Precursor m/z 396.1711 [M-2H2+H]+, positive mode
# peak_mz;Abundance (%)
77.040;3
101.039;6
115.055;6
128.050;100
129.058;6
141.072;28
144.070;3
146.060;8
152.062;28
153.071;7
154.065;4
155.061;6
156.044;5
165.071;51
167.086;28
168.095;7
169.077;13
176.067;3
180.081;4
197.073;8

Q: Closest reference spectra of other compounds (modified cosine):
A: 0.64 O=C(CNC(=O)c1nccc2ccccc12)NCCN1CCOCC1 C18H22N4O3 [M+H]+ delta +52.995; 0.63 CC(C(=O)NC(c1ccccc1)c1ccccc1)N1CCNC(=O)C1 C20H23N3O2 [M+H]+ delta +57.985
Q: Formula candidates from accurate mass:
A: C25H25N3O2 (+1.1 ppm), C12H30ClN9O2S (+4.9 ppm), C18H22FN9O (+5.0 ppm), C22H26F5N (-8.6 ppm), C17H34FNO4S2 (+9.5 ppm); 78 CHNOPSFCl formulas within 10 ppm
Q: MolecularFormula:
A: C25H25N3O2
Q: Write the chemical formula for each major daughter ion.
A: 165.071 C13H9+, 141.072 C11H9+, 128.050 C9H6N+
Q: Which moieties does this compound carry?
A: alcohol; tertiary amine; benzene ring
Q: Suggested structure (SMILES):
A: Cc1nnc(C2Cc3ccccc3CN2CC(O)Cc2ccc3ccccc3c2)o1
Q: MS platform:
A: Bruker timsTOF Pro 2
Q: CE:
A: 60 eV
Q: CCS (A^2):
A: 191.1
